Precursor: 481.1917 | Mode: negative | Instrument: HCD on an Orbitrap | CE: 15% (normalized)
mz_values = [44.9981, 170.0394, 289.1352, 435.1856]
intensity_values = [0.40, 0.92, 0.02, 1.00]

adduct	[M+HCOO]-
neutral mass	436.1933
candidate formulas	C24H28N4O2S (+0.5 ppm), C29H25FN2O (-3.7 ppm), C12H32N6O9S (-3.8 ppm); 86 CHNOPSFCl formulas within 5 ppm
formula	C24H28N4O2S
fragments	435.1856 C24H27N4O2S-; 170.0394 C6H8N3OS-
smiles	C(C)(C)c1ccc(C(=O)NC(Cc2ccccc2)c2nnc(N3CCSCC3)o2)cc1
